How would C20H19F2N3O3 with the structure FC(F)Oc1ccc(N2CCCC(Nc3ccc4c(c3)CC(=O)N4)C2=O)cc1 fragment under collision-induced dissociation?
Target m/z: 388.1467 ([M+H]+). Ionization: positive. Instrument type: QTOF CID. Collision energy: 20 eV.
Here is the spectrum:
388.147 [87] "C20H20F2N3O3+"
370.137 [10] "C20H18F2N3O2+"
360.152 [6] "C19H20F2N3O2+"
229.098 [14] "C13H13N2O2+"
212.089 [100] "C11H12F2NO+"
201.103 [53] "C12H13N2O+"
148.064 [31] "C8H8N2O+"
Ion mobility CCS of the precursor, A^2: 200.6
